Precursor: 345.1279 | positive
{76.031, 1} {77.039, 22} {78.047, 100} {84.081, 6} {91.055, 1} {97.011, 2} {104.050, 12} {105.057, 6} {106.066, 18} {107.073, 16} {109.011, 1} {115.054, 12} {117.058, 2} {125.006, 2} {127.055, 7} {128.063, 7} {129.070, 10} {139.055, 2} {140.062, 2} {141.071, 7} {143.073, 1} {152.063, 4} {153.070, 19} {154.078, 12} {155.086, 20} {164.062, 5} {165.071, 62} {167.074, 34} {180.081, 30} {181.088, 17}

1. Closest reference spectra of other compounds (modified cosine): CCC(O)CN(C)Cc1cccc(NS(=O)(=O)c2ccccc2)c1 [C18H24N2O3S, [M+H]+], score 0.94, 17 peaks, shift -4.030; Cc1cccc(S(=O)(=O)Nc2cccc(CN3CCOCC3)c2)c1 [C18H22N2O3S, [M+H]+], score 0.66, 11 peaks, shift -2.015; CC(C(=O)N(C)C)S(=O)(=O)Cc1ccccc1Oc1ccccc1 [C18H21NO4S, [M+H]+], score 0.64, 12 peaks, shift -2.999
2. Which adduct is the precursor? [M+H]+
3. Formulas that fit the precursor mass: C9H22FN6O3PS (+3.0 ppm), C18H20N2O3S (+3.4 ppm), C12H20ClF3N4O2 (-6.0 ppm); 79 CHNOPSFCl formulas within 10 ppm
4. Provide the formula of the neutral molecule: C18H20N2O3S
5. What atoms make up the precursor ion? C18H21N2O3S+
6. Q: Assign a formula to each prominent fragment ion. 129.070 C10H9+, 127.055 C10H7+, 115.054 C9H7+, 107.073 C7H9N+, 106.066 C7H8N+, 104.050 C7H6N+, 78.047 C6H6+, 77.039 C6H5+
7. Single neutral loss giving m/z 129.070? C8H12N2O3S
8. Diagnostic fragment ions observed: 84.081 = tetrahydropyridinium (piperidine type); 77.039 = phenyl
9. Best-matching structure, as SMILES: C1CCCC(=O)N1Cc1cccc(NS(=O)(=O)c2ccccc2)c1
10. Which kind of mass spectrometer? Bruker timsTOF Pro 2
11. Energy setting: 60 eV
12. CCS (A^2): 178.2
